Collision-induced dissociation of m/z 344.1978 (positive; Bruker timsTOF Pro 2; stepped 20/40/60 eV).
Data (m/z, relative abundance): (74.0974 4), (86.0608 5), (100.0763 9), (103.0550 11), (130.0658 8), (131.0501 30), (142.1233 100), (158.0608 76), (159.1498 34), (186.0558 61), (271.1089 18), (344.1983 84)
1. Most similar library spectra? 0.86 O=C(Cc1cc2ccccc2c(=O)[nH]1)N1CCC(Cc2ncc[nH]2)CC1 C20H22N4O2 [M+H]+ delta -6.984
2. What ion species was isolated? [M+H]+
3. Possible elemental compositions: C17H30NO4P (-2.1 ppm), C19H25N3O3 (+2.7 ppm), C17H27F2N3S (+3.3 ppm), C12H22FN9O2 (+7.2 ppm); 40 CHNOPSFCl formulas within 10 ppm
4. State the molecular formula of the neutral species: C19H25N3O3
5. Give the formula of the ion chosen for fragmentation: C19H26N3O3+
6. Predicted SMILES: C(CCC(=O)N(CC)CC)NC(=O)Cc1cc2ccccc2c(=O)[nH]1
